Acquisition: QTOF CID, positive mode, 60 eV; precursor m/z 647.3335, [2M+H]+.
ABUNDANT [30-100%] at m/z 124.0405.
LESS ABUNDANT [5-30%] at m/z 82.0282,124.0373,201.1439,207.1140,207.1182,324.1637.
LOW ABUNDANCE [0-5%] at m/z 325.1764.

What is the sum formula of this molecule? C19H21N3O2
Proposed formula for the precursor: C38H43N6O4+
What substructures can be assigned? amide; benzene ring; indole; piperidine
Identify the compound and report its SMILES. Cc1noc(C)c1C(=O)N1CCC(c2c[nH]c3ccccc23)CC1
Exam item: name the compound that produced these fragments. 3-[1-(3,5-dimethyl-1,2-oxazole-4-carbonyl)piperidin-4-yl]-1H-indole
